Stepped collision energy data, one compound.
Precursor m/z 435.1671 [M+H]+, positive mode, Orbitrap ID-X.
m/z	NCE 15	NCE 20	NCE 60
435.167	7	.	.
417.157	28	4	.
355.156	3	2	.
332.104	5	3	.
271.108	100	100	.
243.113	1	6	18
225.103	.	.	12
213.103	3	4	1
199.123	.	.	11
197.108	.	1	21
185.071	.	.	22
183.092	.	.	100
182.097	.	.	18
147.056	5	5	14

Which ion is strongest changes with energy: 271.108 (C15H15N2O3+) at the low end, 183.092 (C12H11N2+) at the high end.
1. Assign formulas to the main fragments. 417.157 C23H21N4O4+; 271.108 C15H15N2O3+; 243.113 C14H15N2O2+; 225.103 C14H13N2O+; 199.123 C13H15N2+; 197.108 C13H13N2+; 185.071 C11H9N2O+; 183.092 C12H11N2+
2. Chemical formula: C23H22N4O5
3. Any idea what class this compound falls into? Diazanaphthalenes / Benzodiazines
4. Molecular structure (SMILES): CC1(C)NC2N(C1=O)c1ccccc1C2(O)CC(C(=O)O)n1cnc2ccccc2c1=O
5. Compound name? Tryptoquivaline Q
